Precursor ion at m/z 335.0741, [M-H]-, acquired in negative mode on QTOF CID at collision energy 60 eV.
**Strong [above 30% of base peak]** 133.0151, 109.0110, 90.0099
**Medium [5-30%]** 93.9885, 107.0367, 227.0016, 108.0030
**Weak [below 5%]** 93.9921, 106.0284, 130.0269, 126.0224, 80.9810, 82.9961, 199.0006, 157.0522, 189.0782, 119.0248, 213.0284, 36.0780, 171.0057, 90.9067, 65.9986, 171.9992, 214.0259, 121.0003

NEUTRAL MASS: 336.0812
FRAGMENTS: 133.0151 C5HN4O-, 109.0110 C6H5S-, 108.0030 C6H4S-, 107.0367 C4H3N4-, 93.9885 C5H2S-, 90.0099 C4N3-
FORMULA: C15H17ClN4OS
RDBE: 9
GROUPS: amide, nitrile, thiophene, pyrazole, aryl chloride
SMILES: CC(C(=O)Nc1nn(C(C)(C)C)cc1C#N)c1ccc(Cl)s1
NAME: N-(1-tert-butyl-4-cyano-1H-pyrazol-3-yl)-2-(5-chlorothiophen-2-yl)propanamide
